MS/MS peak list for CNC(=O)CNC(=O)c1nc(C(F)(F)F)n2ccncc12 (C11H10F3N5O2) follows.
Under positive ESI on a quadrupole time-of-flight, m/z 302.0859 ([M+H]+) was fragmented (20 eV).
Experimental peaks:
- high [above 30% of base peak]: 243.049 [C9H6F3N4O+], 302.086 [C11H11F3N5O2+]
- mid [5-30%]: 214.023 [C8H3F3N3O+], 271.045 [C10H6F3N4O2+]
